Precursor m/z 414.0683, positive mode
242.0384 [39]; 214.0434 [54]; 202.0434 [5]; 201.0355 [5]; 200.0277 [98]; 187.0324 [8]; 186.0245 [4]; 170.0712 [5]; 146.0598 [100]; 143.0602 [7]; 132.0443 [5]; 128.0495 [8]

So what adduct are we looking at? [M+H]+
Assigned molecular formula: C18H15N5O3S2
Key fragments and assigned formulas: 242.0384 C12H8N3OS+; 214.0434 C11H8N3S+; 200.0277 C10H6N3S+; 170.0712 C10H8N3+; 132.0443 C8H6NO+
Which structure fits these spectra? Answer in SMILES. NS(=O)(=O)c1ccc(NC(=O)CSc2nnc3ccc4ccccc4n23)cc1
Instrument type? Orbitrap ID-X
Collision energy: 60% (normalized)
